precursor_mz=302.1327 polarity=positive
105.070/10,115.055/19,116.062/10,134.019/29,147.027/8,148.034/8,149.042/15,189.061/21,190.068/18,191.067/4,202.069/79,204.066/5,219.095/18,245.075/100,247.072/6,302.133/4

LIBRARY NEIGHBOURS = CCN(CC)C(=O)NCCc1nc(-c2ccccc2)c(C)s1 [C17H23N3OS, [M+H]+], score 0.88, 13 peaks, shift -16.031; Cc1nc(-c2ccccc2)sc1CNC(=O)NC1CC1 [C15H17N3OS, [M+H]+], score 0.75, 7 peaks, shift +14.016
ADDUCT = [M+H]+
FORMULA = C16H19N3OS
FRAGMENTS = 245.075 C13H13N2OS+, 219.095 C12H15N2S+, 202.069 C12H12NS+, 190.068 C11H12NS+, 189.061 C11H11NS+
RDBE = 9
SMILES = C1(NC(=O)NCCc2nc(-c3ccccc3)c(C)s2)CC1
NAME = 3-cyclopropyl-1-[2-(5-methyl-4-phenyl-1,3-thiazol-2-yl)ethyl]urea
INSTRUMENT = Bruker timsTOF Pro 2
COLLISION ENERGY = 20/40/60 eV combined
CCS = 173.0
